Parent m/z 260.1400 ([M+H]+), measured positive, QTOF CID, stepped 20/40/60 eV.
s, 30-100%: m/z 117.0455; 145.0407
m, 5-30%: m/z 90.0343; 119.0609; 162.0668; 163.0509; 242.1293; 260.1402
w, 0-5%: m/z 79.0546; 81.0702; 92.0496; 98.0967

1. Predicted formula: C14H17N3O2
2. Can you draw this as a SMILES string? O=C(NC1CCCC(O)C1)c1ccc2[nH]cnc2c1
